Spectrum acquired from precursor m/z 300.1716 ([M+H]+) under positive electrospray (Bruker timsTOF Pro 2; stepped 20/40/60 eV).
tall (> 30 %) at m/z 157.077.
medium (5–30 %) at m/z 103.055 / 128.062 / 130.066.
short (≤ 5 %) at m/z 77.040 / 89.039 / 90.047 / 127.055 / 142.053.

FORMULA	C17H21N3O2
SMILES	c1cnn(-c2ccc(CN3CCOCC34CCOC4)cc2)c1
NAME	6-{[4-(1H-pyrazol-1-yl)phenyl]methyl}-2,9-dioxa-6-azaspiro[4.5]decane
